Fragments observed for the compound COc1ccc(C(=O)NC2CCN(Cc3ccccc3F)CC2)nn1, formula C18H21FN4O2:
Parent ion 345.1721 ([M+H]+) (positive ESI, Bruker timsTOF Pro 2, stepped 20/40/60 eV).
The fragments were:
83.029 50
109.045 933 C7H6F+
192.119 383 C12H15FN+
235.125 23 C13H16FN2O+
345.173 999 C18H22FN4O2+
